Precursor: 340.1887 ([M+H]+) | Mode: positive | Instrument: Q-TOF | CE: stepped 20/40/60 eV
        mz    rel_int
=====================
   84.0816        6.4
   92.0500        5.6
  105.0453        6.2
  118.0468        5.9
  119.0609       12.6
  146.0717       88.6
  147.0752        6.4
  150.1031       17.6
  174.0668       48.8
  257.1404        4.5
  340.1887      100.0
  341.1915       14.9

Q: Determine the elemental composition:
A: C17H21N7O
Q: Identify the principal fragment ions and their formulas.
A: 174.0668 C9H8N3O+, 150.1031 C8H12N3+, 146.0717 C8H8N3+
Q: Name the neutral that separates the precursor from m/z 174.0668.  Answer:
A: C8H14N4
Q: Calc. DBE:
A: 11
Q: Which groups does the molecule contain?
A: amide; pyridine; piperidine; pyrazole
Q: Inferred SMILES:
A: [nH]1nc(C2CCCCN2C(=O)c2cc(C)nc3c2cnn3C)nc1C
